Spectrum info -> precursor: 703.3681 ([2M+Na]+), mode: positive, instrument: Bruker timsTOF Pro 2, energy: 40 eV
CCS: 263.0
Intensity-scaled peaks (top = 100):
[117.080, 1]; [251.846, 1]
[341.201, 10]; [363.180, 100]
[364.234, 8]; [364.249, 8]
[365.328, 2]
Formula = C19H24N4O2
Smiles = Cc1cn2ccc(C(=O)N3CCCC(C(=O)NCC4CC4)C3)cc2n1
